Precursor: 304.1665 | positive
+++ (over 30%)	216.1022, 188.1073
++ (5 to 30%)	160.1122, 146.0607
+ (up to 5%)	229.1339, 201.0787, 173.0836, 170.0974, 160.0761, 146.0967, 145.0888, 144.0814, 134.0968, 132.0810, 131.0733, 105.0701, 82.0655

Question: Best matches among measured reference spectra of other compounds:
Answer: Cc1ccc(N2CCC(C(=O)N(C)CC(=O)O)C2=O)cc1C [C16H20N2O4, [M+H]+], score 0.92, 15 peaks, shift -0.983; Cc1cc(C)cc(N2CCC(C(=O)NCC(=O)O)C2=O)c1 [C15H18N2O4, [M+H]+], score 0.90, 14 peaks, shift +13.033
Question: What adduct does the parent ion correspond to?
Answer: [M+H]+
Question: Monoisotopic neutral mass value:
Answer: 303.1583
Question: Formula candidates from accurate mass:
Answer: C13H22FN3O4 (-0.7 ppm), C9H21N9OS (+0.8 ppm), C16H21N3O3 (+3.1 ppm), C10H23F2N3O5 (-4.5 ppm); 21 CHNOPSFCl formulas within 10 ppm
Question: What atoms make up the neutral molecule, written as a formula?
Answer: C16H21N3O3
Question: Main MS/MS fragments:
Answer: 216.1022 C13H14NO2+; 188.1073 C12H14NO+; 160.1122 C11H14N+; 146.0607 C9H8NO+; 132.0810 C9H10N+; 105.0701 C8H9+
Question: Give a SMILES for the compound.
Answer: CNC(=O)CNC(=O)C1CCN(c2ccc(C)c(C)c2)C1=O
Question: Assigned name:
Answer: 2-{[1-(3,4-dimethylphenyl)-2-oxopyrrolidin-3-yl]formamido}-N-methylacetamide
Question: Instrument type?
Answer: Bruker timsTOF Pro 2
Question: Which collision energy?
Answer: 40 eV
